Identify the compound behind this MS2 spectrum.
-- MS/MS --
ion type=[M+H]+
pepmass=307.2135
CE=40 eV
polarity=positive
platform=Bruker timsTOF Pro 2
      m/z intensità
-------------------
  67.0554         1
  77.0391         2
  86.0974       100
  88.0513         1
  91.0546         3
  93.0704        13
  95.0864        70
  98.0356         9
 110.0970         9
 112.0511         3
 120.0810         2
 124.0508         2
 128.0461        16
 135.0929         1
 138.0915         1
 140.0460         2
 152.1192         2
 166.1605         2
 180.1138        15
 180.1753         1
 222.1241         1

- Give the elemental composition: C16H26N4O2
- Which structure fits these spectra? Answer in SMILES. Cc1nc(C(=O)NCC2(N3CCCCC3)CCCCC2)no1
